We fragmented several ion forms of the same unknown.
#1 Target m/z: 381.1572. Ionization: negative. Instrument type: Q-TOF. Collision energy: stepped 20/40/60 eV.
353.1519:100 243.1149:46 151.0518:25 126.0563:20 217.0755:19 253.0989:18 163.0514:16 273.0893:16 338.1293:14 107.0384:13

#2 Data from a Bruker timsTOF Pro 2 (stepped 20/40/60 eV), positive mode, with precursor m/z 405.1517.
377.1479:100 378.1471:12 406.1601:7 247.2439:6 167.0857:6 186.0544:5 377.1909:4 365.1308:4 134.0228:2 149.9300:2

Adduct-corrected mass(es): 382.1645 from 381.1572 as [M-H]-; 382.1625 from 405.1517 as [M+Na]+.
{"formula": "C20H22N4O4", "fragments": "from the [M+Na]+ precursor, 377.1479 C20H22N2NaO4+; 186.0544 C11H8NO2+", "name": "N-{2-[3-(but-3-yn-1-yl)-3H-diazirin-3-yl]ethyl}-4-(3,3-dimethyl-2,5-dioxopyrrolidin-1-yl)-2-hydroxybenzamide", "smiles": "C#CCCC1(CCNC(=O)c2ccc(N3C(=O)CC(C)(C)C3=O)cc2O)N=N1"}
